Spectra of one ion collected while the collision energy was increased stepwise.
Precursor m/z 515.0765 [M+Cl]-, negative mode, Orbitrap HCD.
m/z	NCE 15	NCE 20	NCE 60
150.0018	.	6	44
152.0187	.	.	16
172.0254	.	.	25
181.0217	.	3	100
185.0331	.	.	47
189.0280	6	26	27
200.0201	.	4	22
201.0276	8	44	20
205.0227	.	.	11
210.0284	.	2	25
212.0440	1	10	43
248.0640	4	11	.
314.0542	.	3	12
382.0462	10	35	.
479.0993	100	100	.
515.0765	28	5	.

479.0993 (C21H18F3N4O4S-) dominates at low energy and 181.0217 (C8H3F2N2O-) at high energy.
formula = C21H19F3N4O4S
smiles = Cc1cc(CSc2ccccc2C(=O)NCCNc2ccc(C(F)(F)F)cc2[N+](=O)[O-])on1
